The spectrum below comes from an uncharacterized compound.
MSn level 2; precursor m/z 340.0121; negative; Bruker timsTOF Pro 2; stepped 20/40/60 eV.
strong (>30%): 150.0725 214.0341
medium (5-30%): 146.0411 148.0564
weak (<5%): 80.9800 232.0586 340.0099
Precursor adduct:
[M-H]-
From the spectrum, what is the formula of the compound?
C14H12FNO4S2
Name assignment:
5-[(7-fluoro-1,2,3,4-tetrahydroquinolin-1-yl)sulfonyl]thiophene-3-carboxylic acid
Report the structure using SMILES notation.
O=C(O)c1csc(S(=O)(=O)N2CCCc3ccc(F)cc32)c1
